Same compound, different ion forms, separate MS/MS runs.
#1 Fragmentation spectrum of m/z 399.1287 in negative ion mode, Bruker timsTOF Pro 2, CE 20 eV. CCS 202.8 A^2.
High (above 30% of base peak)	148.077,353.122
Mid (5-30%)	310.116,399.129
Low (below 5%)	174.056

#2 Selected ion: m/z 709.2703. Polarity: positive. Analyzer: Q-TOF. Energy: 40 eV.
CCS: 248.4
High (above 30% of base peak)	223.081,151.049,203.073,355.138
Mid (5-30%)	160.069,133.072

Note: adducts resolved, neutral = 354.1305 from 399.1287 as [M+HCOO]-; 354.1315 from 709.2703 as [2M+H]+.
Deduce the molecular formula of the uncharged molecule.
C16H17F3N4O2
Major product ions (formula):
from the [2M+H]+ precursor, 355.138 C16H18F3N4O2+; 223.081 C7H10F3N4O+; 203.073 C7H9F2N4O+; 160.069 C6H8F2N3+
Top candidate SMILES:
CC1Oc2ccccc2C1NC(=O)NCc1cn(C)nc1C(F)(F)F
Give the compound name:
3-(2-methyl-2,3-dihydro-1-benzofuran-3-yl)-1-{[1-methyl-3-(trifluoromethyl)-1H-pyrazol-4-yl]methyl}urea
